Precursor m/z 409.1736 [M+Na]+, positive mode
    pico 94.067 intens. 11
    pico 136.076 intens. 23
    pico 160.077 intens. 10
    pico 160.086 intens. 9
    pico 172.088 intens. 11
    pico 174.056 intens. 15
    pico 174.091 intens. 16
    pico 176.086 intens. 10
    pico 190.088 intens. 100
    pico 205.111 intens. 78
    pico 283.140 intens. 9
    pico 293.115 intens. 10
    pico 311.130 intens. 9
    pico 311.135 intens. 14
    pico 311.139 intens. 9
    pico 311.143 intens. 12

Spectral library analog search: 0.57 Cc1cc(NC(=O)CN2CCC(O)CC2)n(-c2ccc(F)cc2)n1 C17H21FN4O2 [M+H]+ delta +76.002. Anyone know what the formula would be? C21H26N2O5. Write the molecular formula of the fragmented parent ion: C21H26N2NaO5+. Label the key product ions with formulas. 205.111 C12H15NO2+; 190.088 C11H12NO2+; 176.086 C11H12O2+; 174.056 C10H8NO2+; 160.086 C9H13NaO+; 160.077 C10H10NO+; 136.076 C8H10NO+; 94.067 C6H8N+. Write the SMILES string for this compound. C1CCc2onc(CN3CCc4cc(OC)c(OC)cc4C3CC(=O)O)c2C1. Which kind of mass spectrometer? Bruker timsTOF Pro 2. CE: 60 eV. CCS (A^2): 202.2.
